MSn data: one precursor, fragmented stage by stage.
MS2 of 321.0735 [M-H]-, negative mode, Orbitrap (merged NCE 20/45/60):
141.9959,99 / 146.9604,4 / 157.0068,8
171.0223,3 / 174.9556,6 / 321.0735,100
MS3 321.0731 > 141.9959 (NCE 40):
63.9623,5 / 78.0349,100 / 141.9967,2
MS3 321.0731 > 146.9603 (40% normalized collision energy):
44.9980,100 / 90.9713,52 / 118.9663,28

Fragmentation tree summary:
C15H17N2O2S2- -(C10H13NS)-> C5H4NO2S-
What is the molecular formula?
C15H18N2O2S2
Structure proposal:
C1CCCC1(CNS(=O)(=O)c1cccnc1)c1ccsc1
